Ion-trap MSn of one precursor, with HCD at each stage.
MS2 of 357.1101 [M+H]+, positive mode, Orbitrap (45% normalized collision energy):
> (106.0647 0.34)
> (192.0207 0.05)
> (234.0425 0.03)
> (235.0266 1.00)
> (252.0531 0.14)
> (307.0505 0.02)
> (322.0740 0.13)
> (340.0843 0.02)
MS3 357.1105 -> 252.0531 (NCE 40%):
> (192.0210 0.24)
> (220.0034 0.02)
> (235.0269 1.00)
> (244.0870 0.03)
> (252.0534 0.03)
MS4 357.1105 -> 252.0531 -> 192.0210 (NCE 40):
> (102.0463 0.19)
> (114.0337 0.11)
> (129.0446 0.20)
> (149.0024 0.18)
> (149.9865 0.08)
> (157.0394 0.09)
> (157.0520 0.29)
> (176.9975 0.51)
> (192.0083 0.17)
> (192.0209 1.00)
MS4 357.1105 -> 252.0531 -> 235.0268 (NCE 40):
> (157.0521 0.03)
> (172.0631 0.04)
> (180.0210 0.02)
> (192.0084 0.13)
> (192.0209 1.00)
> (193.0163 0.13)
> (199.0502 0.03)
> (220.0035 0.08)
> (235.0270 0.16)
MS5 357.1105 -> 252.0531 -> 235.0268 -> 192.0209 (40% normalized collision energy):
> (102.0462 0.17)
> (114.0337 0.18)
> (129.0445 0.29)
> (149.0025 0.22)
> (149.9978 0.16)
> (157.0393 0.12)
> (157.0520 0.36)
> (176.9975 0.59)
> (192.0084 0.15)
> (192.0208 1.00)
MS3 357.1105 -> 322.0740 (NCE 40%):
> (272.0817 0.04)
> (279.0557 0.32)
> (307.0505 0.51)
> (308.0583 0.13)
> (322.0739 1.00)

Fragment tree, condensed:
C18H18ClN4O2+ -(C7H7N)-> C11H11ClN3O2+ -(CH4N2O)-> C10H7ClNO+
C18H18ClN4O2+ -(C7H7N)-> C11H11ClN3O2+ -(H3N)-> C11H8ClN2O2+ -(CHNO)-> C10H7ClNO+
C18H18ClN4O2+ -(H5NO)-> C18H13ClN3O+
Suggest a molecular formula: C18H17ClN4O2
Candidate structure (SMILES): O(C)c1cc2c(NC(C)c3ccccn3)c(C(N)=O)cnc2cc1Cl
